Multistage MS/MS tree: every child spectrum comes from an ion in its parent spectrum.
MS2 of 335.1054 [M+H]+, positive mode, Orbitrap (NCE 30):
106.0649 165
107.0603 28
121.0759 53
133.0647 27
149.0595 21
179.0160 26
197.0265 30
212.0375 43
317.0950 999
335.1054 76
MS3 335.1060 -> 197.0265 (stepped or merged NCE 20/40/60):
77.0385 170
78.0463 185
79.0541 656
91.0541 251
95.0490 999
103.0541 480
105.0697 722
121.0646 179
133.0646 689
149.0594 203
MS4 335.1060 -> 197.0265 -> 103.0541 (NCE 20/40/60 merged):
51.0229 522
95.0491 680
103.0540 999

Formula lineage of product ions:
C16H19N2O4S+ -(C7H10N2O)-> C9H9O3S+ -(CH2O3S)-> C8H7+
1. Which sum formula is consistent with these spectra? C16H18N2O4S
2. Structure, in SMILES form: CCc1ccc(S(=O)(=O)NC(C)c2cccnc2)cc1C(=O)O
3. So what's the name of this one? 2-ethyl-5-{[(1S)-1-(pyridin-3-yl)ethyl]sulfamoyl}benzoic acid
